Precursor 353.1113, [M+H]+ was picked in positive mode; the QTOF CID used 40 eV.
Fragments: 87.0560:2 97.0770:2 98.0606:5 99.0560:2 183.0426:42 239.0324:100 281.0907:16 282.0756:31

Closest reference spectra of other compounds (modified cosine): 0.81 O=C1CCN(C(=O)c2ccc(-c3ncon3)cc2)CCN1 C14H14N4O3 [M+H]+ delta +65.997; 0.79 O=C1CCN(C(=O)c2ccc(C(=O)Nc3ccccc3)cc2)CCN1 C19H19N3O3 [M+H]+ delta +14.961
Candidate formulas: C18H19F2O3P (+0.1 ppm), C17H15F3N2O3 (+1.6 ppm), C15H12N8O3 (+2.2 ppm), C12H24ClF3N2S2 (+5.3 ppm), C10H18FN6O5P (-5.7 ppm); 107 CHNOPSFCl formulas within 10 ppm
Deduce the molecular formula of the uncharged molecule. C17H15F3N2O3
PRECURSOR_FORMULA: C17H16F3N2O3+
Compound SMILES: c1(C(F)(F)F)cccc(-c2ccc(C(=O)N3CCNC(=O)CC3)o2)c1
So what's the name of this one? 1-{5-[3-(trifluoromethyl)phenyl]furan-2-carbonyl}-1,4-diazepan-5-one
